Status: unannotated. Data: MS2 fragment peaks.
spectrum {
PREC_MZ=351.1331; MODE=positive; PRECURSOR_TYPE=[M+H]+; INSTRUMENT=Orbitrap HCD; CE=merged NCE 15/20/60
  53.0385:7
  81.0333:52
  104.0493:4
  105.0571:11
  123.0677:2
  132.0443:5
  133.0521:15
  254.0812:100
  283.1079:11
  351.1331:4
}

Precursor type [M+H]+; M(neutral) = 351.1331 - 1.0073 = 350.1258 Da.
The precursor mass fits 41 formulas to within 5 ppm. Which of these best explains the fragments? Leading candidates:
C15H19ClN6O2 +0.1 ppm, 100%
C14H19N6O3P +0.6 ppm, 100%
C10H16F2N8O4 -1.2 ppm, 100%
C20H18N2O4 -2.4 ppm, 100%
C13H18N8O2S -4.3 ppm, 100%
Rather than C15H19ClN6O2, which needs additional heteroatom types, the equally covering C20H18N2O4 is selected (-2.4 ppm, RDBE 13).
Taking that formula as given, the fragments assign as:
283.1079 C16H15N2O3+, loss of C4H4O
254.0812 C15H12NO3+, loss of C5H7NO
133.0521 C8H7NO+, loss of C12H12NO3
105.0571 C7H7N+, loss of C13H12NO4
81.0333 C5H5O+, loss of C15H14N2O3
The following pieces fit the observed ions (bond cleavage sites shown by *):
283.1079 *CNC(=O)c1cccc(NC(=O)COc2ccccc2)c1
254.0812 *C(=O)c1cccc(NC(=O)COc2ccccc2)c1
81.0333 *Cc1ccco1
Assigned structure O=C(COc1ccccc1)Nc1cccc(C(=O)NCc2ccco2)c1; molecular formula C20H18N2O4.
